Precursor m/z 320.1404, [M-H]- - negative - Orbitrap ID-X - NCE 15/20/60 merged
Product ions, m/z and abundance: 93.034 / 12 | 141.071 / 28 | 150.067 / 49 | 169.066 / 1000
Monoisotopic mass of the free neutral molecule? 321.1477. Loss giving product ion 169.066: C7H9N3O. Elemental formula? C19H19N3O2. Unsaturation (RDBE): 12. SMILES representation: O=C(NCCOc1ccccc1-c1ccccc1)c1cc(C)[nH]n1.
